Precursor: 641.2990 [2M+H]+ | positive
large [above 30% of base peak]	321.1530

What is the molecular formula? C16H18F2N4O
Instrument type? Bruker timsTOF Pro 2
Which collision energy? 40 eV
Collision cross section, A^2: 242.2
